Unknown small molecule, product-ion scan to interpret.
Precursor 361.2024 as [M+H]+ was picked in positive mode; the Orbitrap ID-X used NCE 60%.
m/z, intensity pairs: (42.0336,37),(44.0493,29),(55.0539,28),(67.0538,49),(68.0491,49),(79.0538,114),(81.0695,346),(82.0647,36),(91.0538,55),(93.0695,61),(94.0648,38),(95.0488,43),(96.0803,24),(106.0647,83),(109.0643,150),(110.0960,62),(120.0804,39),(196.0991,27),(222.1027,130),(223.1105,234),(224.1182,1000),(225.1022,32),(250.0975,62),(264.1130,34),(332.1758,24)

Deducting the [M+H]+ adduct from the precursor gives 361.2024 - 1.0073 = 360.1951 Da.
How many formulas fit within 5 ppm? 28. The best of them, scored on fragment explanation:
C22H24N4O +0.3 ppm, 100%
C12H22F2N10O +1.4 ppm, 100%
C19H25FN4O2 -2.9 ppm, 92%
C15H21FN10 +4.6 ppm, 88%
C12H25FN10S -4.8 ppm, 88%
Fragment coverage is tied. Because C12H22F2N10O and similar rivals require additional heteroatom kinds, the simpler C22H24N4O is chosen (+0.3 ppm; RDBE 13).
Diagnostic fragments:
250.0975 C15H12N3O+, loss of C7H13N
224.1182 C14H14N3+, loss of C8H11NO
222.1027 C14H12N3+, loss of C8H13NO
109.0643 C7H9O+, loss of C15H16N4
106.0647 C7H8N+, loss of C15H17N3O
81.0695 C6H9+, loss of C16H16N4O
79.0538 C6H7+, loss of C16H18N4O
Substructures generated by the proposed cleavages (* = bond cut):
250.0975 *C(=O)Nc1ccc(-c2cn3cccc(C)c3n2)cc1
224.1182 *Nc1ccc(-c2cn3cccc(C)c3n2)cc1
222.1027 *Nc1ccc(-c2cn3cccc(C)c3n2)cc1
79.0538 *c1ccc(*)cc1
Final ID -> Cc1cccn2cc(-c3ccc(NC(=O)C4CC45CCNCC5)cc3)nc12 | C22H24N4O
Any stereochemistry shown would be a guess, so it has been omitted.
